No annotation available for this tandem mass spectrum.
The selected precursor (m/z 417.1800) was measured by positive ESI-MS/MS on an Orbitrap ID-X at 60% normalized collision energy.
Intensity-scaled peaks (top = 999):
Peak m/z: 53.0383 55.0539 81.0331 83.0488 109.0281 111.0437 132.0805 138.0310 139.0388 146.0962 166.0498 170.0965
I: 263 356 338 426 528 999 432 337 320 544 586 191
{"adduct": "[M+H]+", "formula": "C25H24N2O4", "groups": "amide; tertiary amine; benzene ring", "smiles": "O=C(COc1coc(CN2CCc3ccccc3C2)cc1=O)N1CCc2ccccc21"}
